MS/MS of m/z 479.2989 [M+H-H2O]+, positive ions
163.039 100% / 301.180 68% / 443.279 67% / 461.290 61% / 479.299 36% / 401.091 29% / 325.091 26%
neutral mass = 496.3036
formula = C27H44O8
class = Lipids and lipid-like molecules > Steroids and steroid derivatives > Bile acids, alcohols and derivatives
np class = Terpenoids / Steroids / Ecdysteroids
smiles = CC(O)(CO)CCC(O)C(C)(O)C1CCC2(O)C3=CC(=O)C4CC(O)C(O)CC4(C)C3CCC12C
reported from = Vitex glabrata, Chenopodium quinoa, Vitex pinnata and others
instrument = Orbitrap ID-X
collision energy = NCE 15
